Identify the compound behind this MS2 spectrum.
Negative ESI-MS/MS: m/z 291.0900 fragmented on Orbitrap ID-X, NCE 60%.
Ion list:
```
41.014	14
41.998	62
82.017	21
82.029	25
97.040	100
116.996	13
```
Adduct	[M-H]-
Neutral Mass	292.0972
Precursor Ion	C13H12FN4O3-
Formula	C13H13FN4O3
Rdbe	9
Groups	amide, aniline nitrogen, benzene ring, aryl fluoride
Smiles	Cc1cc(NC(=O)CNc2ccc(F)c(C(N)=O)c2)no1
